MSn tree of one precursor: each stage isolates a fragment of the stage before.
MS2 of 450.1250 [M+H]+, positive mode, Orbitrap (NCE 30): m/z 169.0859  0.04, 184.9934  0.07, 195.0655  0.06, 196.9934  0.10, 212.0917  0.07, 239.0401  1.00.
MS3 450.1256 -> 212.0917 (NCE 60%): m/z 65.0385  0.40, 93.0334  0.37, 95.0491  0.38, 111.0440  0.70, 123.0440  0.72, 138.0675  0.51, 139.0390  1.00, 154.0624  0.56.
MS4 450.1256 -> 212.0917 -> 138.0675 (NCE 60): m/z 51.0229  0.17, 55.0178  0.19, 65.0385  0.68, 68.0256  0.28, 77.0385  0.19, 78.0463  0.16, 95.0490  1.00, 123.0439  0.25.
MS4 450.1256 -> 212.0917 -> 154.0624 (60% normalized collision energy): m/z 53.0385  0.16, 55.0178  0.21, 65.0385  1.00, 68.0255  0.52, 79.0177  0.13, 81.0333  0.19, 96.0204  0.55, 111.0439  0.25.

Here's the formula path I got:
C21H25ClN3O4S+ -(C11H11ClN2S)-> C10H14NO4+ -(C2H4NO2)-> C8H10O2+
C21H25ClN3O4S+ -(C11H11ClN2S)-> C10H14NO4+ -(C2H4NO)-> C8H10O3+
{"formula": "C21H24ClN3O4S", "name": "N-{[3-chloro-2-(pyrrolidin-1-yl)phenyl]carbamothioyl}-3,4,5-trimethoxybenzamide", "smiles": "c1(OC)cc(C(=O)NC(=S)Nc2cccc(Cl)c2N2CCCC2)cc(OC)c1OC"}
